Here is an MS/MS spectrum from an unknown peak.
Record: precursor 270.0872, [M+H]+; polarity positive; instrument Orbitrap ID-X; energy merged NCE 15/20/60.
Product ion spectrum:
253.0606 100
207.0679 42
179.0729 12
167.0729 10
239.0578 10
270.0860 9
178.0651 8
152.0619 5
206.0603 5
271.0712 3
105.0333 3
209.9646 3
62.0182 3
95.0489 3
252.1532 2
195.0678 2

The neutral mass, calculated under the [M+H]+ assumption, is 270.0872 - 1.0073 = 269.0799 Da.
Mass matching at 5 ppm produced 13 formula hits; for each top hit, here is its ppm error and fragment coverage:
C12H13F2N3S +0.4 ppm, 61%
C14H11N3O3 -0.4 ppm, 95%
C6H13ClFN7O2 -1.5 ppm, 78%
C11H15ClF3NO +1.8 ppm, 49%
C8H12N7O2P +3.4 ppm, 10%
A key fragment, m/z 179.0729, matches C13H9N+ derived from C14H11N3O3 and has no counterpart in C6H13ClFN7O2.
Consensus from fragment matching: C14H11N3O3 (-0.4 ppm error, RDBE 11).
With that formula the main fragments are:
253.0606 C14H9N2O3+, loss of ammonia (H3N)
239.0578 C14H9NO3+, loss of H3N2
207.0679 C14H9NO+, loss of H3N2O2
206.0603 C14H8NO+, loss of H4N2O2
179.0729 C13H9N+, loss of CH3N2O3
178.0651 C13H8N+, loss of CH4N2O3
105.0333 C7H5O+, loss of C7H7N3O2; benzoyl
Verdict: O=C1NC(c2ccc([N+](=O)[O-])cc2)Nc2ccccc21 (formula C14H11N3O3).
